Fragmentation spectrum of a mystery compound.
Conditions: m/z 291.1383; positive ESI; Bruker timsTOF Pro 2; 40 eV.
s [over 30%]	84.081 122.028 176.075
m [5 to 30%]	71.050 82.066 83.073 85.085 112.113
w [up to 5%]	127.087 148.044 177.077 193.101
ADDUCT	[M+H]+
NEUTRAL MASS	290.1300
PRECURSOR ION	C12H23N2O4S+
DIAGNOSTIC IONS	84.081 = tetrahydropyridinium (piperidine type)
FORMULA	C12H22N2O4S
RDBE	3
SMILES	C1CN(S(=O)(=O)CC)CCC1NC(=O)C1CCCO1
